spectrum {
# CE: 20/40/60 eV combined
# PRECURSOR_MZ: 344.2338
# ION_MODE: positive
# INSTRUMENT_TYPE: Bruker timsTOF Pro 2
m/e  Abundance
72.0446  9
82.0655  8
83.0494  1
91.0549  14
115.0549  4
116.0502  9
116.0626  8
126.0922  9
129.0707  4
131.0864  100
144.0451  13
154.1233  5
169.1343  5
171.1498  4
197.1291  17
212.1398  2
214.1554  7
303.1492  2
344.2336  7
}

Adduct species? [M+H]+. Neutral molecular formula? C20H29N3O2. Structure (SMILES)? CN(C)C(=O)CC1CCN(C(=O)NCc2ccc3c(c2)CCC3)CC1.
